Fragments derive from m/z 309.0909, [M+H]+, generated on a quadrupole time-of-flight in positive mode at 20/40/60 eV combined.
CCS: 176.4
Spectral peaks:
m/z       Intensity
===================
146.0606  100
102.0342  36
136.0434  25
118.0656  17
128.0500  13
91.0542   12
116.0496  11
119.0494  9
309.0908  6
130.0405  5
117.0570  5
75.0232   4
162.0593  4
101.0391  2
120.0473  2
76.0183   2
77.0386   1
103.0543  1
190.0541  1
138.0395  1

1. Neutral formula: C14H16N2O4S
2. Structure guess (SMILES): CC(Oc1ccc(C#N)cc1)C(=O)N1CCS(=O)(=O)CC1
